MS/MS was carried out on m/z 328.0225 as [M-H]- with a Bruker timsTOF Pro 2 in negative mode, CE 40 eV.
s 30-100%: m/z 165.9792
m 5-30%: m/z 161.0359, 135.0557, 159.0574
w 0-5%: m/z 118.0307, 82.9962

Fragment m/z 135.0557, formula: C7H7N2O-
Formula: C15H11N3O2S2
double_bond_equivalents: 12
Which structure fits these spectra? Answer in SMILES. NC(=O)c1cccc(NC(=O)c2csc(-c3cccs3)n2)c1
